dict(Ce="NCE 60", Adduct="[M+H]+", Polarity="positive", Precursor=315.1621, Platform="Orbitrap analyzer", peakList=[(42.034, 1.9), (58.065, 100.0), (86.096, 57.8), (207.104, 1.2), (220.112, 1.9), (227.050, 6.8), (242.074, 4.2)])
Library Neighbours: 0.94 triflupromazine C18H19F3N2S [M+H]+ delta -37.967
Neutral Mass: 314.1550
Formula: C19H23ClN2
Diagnostic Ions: 58.065 = dimethyliminium
Class: Dibenzazepines
Name: clomipramine
Smiles: CN(C)CCCN1c2ccccc2CCc2ccc(Cl)cc21
